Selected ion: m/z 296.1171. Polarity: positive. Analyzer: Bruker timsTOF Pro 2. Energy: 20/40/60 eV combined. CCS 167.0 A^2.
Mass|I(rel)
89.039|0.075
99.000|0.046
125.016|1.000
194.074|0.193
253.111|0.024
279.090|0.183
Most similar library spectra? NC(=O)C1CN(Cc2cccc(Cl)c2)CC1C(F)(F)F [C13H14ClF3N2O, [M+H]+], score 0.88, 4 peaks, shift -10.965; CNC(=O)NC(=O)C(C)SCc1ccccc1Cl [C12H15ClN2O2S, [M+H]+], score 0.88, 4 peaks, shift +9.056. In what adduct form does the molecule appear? [M+H]+. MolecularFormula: C14H18ClN3O2. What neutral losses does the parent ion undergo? H3N (ammonia) to 279.090. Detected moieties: amide, imide, tertiary amine, urea, benzene ring, aryl chloride. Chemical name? (3-{[(4-chlorophenyl)methyl](cyclopropyl)amino}propanoyl)urea. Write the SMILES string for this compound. NC(=O)NC(=O)CCN(Cc1ccc(Cl)cc1)C1CC1.
